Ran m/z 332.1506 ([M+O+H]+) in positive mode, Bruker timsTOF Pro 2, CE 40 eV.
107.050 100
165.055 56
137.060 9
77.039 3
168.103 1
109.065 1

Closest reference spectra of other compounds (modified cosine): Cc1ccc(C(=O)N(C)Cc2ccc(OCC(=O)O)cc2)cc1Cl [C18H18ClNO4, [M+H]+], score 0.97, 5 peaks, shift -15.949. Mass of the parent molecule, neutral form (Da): 315.1471. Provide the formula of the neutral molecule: C18H21NO4. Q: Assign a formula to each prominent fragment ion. 137.060 C8H9O2+, 107.050 C7H7O+, 77.039 C6H5+. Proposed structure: CCc1ccc2occ(C(=O)NC3CCC(C(=O)O)CC3)c2c1.
